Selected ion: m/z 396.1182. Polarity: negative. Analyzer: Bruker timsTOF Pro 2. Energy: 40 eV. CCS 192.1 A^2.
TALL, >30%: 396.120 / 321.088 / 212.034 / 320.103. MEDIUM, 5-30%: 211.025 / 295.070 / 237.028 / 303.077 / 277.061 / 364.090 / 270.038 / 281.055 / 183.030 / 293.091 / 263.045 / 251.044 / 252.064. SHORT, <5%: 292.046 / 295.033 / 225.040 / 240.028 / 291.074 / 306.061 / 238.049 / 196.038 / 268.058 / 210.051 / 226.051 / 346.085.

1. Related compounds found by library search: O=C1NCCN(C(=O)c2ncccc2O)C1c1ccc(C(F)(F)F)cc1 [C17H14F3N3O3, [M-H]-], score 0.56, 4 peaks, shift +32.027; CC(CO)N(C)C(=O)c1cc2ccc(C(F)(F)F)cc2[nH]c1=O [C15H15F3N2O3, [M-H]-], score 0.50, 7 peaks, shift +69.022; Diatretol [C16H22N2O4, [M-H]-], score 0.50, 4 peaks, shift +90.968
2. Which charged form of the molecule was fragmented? [M-H]-
3. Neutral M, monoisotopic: 397.1249
4. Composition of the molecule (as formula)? C18H18F3N3O4
5. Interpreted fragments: 295.070 C14H10F3N2O2-; 237.028 C11H4F3N2O-; 212.034 C10H5F3NO-
6. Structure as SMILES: COC(=O)N1CCN(C(=O)c2cc3ccc(C(F)(F)F)cc3[nH]c2=O)CC1C
